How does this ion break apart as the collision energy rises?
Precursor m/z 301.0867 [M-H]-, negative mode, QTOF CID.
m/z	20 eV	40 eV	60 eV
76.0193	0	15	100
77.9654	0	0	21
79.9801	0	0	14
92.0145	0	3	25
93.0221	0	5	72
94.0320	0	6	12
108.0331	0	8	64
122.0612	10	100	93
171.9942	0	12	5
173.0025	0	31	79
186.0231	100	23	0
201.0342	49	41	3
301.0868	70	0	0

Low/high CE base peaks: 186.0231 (C7H8NO3S-) / 76.0193 (C5H2N-).
Formula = C12H18N2O5S
Smiles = CCOc1ccc(S(=O)(=O)NC(C(=O)O)C(C)C)cn1
